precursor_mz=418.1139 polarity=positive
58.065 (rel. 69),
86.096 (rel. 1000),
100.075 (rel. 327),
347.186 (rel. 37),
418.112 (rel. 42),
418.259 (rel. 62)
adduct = [M+Na]+
neutral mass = 395.1248
formula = C18H22ClN3O5
precursor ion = C18H22ClN3NaO5+
fragments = 100.075 C5H10NO+; 58.065 C3H8N+
rdbe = 9
groups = ester; methoxy; urea; benzene ring; indole; aryl chloride
smiles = COC(=O)CCC(NC(=O)NCCc1c[nH]c2ccc(Cl)cc12)C(=O)OC
instrument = Orbitrap ID-X
collision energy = 30% (normalized)
